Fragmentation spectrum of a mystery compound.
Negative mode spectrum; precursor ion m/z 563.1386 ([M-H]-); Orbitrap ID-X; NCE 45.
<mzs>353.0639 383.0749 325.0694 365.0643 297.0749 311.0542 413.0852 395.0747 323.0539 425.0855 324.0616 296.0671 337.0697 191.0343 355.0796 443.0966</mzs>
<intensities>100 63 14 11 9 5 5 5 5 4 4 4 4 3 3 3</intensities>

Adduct [M-H]- -> M = 563.1386 + 1.0073 = 564.1459 Da
How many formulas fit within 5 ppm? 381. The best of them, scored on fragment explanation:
C23H28N6O7S2 -0.4 ppm, 100%
C28H22F2N4O7 +0.4 ppm, 100%
C26H28O14 -3.6 ppm, 100%
Fragment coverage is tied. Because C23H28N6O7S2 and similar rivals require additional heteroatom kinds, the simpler C26H28O14 is chosen (-3.6 ppm; RDBE 13).
Fragments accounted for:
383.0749 C20H15O8-, loss of a hexose (C6H12O6)
365.0643 C20H13O7-, loss of C6H14O7
353.0639 C19H13O7-, loss of C7H14O7
325.0694 C18H13O6-, loss of C8H14O8
297.0749 C17H13O5-, loss of C9H14O9
Natural-product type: Shikimates and Phenylpropanoids > Flavonoids
On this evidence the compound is Schaftoside (C26H28O14), SMILES O=c1cc(-c2ccc(O)cc2)oc2c(C3OCC(O)C(O)C3O)c(O)c(C3OC(CO)C(O)C(O)C3O)c(O)c12.
